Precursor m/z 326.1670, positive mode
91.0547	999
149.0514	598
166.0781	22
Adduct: [M+H]+
Formula: C19H20FN3O
Diagnostic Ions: 91.0547 = benzyl/tropylium
Smiles: CCCC(C(=O)NCc1nc2cc(F)ccc2[nH]1)c1ccccc1
Instrument: Bruker timsTOF Pro 2
Collision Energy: 40 eV
Ccs: 183.2
